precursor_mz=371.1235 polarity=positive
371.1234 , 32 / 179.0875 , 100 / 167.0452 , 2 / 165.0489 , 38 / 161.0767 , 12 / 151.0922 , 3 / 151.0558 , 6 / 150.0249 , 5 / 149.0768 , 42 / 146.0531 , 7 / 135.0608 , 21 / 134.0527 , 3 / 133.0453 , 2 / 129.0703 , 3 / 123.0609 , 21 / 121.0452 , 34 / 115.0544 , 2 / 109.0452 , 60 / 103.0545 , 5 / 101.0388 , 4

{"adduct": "[M+H]+", "formula": "C20H19FN2O2S", "fragments": "179.0875 C11H12FO+, 149.0768 C10H10F+, 109.0452 C7H6F+", "smiles": "CN(C(=O)C1(c2ccc(F)cc2)CCOCC1)c1nc2ccccc2s1", "instrument": "Bruker timsTOF Pro 2", "collision_energy": "stepped 20/40/60 eV", "ccs": "185.0"}
